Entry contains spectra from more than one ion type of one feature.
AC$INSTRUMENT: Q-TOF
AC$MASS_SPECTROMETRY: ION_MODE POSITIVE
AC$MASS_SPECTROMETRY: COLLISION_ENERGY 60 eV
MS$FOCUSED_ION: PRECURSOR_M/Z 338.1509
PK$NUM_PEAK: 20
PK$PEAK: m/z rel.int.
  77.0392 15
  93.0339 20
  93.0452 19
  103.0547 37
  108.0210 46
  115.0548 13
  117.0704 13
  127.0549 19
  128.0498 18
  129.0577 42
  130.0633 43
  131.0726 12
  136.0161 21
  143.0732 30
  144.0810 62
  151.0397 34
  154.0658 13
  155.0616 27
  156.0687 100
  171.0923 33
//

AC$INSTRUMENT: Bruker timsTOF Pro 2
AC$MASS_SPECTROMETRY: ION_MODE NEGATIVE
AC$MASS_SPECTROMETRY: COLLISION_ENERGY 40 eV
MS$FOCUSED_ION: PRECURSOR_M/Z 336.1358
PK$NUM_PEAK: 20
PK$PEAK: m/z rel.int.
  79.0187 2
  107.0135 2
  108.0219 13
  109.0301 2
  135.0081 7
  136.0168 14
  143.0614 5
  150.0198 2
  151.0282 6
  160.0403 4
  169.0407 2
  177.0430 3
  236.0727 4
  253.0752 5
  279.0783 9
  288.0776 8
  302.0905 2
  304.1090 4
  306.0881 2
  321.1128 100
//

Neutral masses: 337.1436 from 338.1509 as [M+H]+; 337.1431 from 336.1358 as [M-H]-.
{"formula": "C19H19N3O3", "fragments": "from the [M+H]+ precursor, 171.0923 C11H11N2+, 156.0687 C10H8N2+, 151.0397 C8H7O3+, 129.0577 C9H7N+, 103.0547 C8H7+", "smiles": "COc1ccc(O)cc1C(=O)NC(C)c1ccccc1-n1cccn1"}
